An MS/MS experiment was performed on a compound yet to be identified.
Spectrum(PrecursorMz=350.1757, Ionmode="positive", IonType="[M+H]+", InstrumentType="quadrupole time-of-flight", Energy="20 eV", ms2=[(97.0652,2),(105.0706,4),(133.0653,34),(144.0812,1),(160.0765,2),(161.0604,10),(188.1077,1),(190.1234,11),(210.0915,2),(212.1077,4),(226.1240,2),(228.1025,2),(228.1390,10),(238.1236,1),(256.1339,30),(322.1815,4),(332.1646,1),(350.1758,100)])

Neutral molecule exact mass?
349.1678
What's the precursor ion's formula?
C22H24NO3+
Fragment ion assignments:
322.1815 C21H24NO2+, 256.1339 C16H18NO2+, 228.1390 C15H18NO+, 212.1077 C14H14NO+, 190.1234 C12H16NO+, 161.0604 C10H9O2+, 133.0653 C9H9O+, 105.0706 C8H9+
Which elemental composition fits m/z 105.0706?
C8H9+
Losses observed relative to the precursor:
CO (carbon monoxide) to 322.1815
Provide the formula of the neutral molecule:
C22H23NO3
Note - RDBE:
12
Annotated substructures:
amide; benzene ring
Can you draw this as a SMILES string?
O=C(N1CC2(CCOCC2)c2ccccc21)C1(Oc2ccccc2)CC1
